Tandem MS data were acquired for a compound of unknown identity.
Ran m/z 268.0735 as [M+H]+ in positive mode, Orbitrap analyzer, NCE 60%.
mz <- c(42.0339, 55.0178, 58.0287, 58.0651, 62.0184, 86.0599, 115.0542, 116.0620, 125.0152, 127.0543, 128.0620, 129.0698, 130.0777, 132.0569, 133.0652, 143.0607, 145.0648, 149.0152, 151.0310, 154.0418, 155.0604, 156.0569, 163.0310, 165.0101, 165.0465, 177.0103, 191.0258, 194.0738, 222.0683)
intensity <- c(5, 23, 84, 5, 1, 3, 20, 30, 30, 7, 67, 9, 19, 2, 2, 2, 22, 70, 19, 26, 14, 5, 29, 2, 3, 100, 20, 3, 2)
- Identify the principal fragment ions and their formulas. 177.0103 C10H6ClO+; 163.0310 C10H8Cl+; 154.0418 C8H9ClN+; 149.0152 C9H6Cl+; 128.0620 C10H8+; 125.0152 C7H6Cl+; 116.0620 C9H8+; 58.0287 C2H4NO+
- What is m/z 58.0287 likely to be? C2H4NO+
- Mass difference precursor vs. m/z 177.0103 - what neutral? C3H9NO2
- Identify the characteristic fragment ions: 125.0152 = chlorobenzyl
- MolecularFormula: C13H14ClNO3
- double_bond_equivalents: 7
- Contained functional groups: carboxylic acid; lactam; benzene ring; aryl chloride
- Top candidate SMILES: CN1C(=O)CCC(C(=O)O)C1c1cccc(Cl)c1
